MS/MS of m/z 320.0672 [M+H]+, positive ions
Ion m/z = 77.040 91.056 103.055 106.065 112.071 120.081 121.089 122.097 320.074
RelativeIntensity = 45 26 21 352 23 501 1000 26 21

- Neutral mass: 319.0602
- Which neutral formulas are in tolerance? C12H12F3N3O2S (-1.0 ppm), C9H10F5N3O4 (+2.4 ppm), C15H11F2N3OS (+2.6 ppm); 70 CHNOPSFCl formulas within 10 ppm
- Which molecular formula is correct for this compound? C12H12F3N3O2S
- DBE: 7
- Candidate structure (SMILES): Cc1ccc(C)c(NS(=O)(=O)c2c[nH]nc2C(F)(F)F)c1
- State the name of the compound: N-(2,5-dimethylphenyl)-3-(trifluoromethyl)-1H-pyrazole-4-sulfonamide
- Instrument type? Bruker timsTOF Pro 2
- CE: stepped 20/40/60 eV
- Collision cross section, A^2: 172.7
